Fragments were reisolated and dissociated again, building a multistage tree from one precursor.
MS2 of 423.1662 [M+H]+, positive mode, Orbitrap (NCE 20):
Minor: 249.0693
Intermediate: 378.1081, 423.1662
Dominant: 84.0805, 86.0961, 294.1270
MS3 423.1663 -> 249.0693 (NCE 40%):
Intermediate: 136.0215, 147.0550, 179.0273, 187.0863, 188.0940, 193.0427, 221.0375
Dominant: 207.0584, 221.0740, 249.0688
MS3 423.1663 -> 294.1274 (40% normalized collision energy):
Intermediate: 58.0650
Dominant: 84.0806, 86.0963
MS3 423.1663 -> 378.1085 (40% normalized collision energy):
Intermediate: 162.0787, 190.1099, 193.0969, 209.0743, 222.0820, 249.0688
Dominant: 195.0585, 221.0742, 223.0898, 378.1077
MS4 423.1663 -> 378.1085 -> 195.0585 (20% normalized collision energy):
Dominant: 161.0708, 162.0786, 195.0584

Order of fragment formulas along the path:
C20H25F2N4O2S+ -(C8H12F2N2)-> C12H13N2O2S+
C20H25F2N4O2S+ -(C6H5F2N)-> C14H20N3O2S+
C20H25F2N4O2S+ -(C2H7N)-> C18H18F2N3O2S+ -(C9H7F2NO)-> C9H11N2OS+
Best-fit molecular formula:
C20H24F2N4O2S
Assigned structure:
CN(C)CCCn1c2c(c(SCC(=O)Nc3ccc(F)cc3F)nc1=O)CCC2
